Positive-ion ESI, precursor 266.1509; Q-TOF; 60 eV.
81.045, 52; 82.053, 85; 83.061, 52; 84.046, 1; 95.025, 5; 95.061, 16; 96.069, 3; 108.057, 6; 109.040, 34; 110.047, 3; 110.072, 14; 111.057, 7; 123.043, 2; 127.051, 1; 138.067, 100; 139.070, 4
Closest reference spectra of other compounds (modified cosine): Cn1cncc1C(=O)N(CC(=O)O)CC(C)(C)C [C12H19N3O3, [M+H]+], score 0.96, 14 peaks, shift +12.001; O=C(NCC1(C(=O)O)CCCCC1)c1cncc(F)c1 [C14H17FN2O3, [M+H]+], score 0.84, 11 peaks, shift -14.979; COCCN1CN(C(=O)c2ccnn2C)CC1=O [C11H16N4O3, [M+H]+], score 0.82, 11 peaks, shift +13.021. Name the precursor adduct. [M+H]+. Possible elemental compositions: C10H20FN3O4 (-0.6 ppm), C13H19N3O3 (+3.7 ppm), C13H19F4N (-6.6 ppm); 11 CHNOPSFCl formulas within 10 ppm. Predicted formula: C13H19N3O3. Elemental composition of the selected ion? C13H20N3O3+. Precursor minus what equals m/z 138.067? C7H12O2. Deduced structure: Cn1cncc1C(=O)N(CC(=O)O)C1CCCCC1.
